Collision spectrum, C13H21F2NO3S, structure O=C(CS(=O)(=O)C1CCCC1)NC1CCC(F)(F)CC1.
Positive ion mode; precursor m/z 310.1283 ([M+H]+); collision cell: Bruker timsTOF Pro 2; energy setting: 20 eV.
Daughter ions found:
**large** 178.1045 [C8H14F2NO+] / 290.1228 [C13H21FNO3S+]
**medium** 99.0613 [C6H8F+] / 124.0070 [C2H6NO3S+] / 142.0664 [C7H9FNO+] / 158.0985 [C8H13FNO+] / 192.0695 [C7H14NO3S+] / 222.0599 [C8H13FNO3S+] / 224.0553 [C8H12F2NO2S+] / 242.0665 [C8H14F2NO3S+] / 270.1160 [C13H20NO3S+] / 310.1288 [C13H22F2NO3S+]
Collision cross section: 173.0
